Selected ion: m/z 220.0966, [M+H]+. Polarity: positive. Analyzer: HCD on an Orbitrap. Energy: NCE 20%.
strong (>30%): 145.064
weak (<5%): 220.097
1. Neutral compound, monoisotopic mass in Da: 219.0895
2. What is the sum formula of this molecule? C12H13NO3
3. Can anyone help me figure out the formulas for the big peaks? 145.064 C10H9O+
4. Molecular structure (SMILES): c1(C(=O)NCC(=O)O)ccc2c(c1)CCC2
